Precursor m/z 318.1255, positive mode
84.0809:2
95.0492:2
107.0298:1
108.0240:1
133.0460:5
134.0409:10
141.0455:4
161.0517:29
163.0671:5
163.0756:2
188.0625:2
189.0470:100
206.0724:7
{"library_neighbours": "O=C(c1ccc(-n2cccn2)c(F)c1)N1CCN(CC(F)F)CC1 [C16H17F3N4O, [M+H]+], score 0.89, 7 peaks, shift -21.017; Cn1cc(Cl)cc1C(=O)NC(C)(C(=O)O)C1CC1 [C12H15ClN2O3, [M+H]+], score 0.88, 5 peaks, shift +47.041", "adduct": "[M+H]+", "candidate_formulas": "C16H16FN3O3 (+2.1 ppm), C10H17FN7O2P (+5.3 ppm), C9H21F2N5OS2 (+8.4 ppm); 50 CHNOPSFCl formulas within 10 ppm", "formula": "C16H16FN3O3", "fragments": "206.0724 C10H9FN3O+, 189.0470 C10H6FN2O+, 163.0671 C9H8FN2+, 161.0517 C9H6FN2+", "smiles": "CC(NC(=O)c1ccc(-n2cccn2)c(F)c1)(C(=O)O)C1CC1", "instrument": "Bruker timsTOF Pro 2", "collision_energy": "40 eV", "ccs": "245.8"}
